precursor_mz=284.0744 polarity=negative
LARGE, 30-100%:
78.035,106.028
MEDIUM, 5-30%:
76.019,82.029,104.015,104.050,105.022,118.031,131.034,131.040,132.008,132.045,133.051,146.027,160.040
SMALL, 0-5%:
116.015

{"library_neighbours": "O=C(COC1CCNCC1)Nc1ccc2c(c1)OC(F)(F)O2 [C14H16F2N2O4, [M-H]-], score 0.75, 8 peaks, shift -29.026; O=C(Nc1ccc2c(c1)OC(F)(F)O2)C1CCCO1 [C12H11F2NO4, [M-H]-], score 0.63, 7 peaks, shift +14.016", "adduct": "[M-H]-", "neutral_mass": "285.0813", "candidate_formulas": "C13H13F2NO4 (+1.4 ppm), C8H16FN3O5S (+7.7 ppm), C19H11NO2 (+9.5 ppm); 31 CHNOPSFCl formulas within 10 ppm", "formula": "C13H13F2NO4", "smiles": "C=CCOC(C)C(=O)Nc1ccc2c(c1)OC(F)(F)O2", "instrument": "Bruker timsTOF Pro 2", "collision_energy": "60 eV", "ccs": "161.8"}
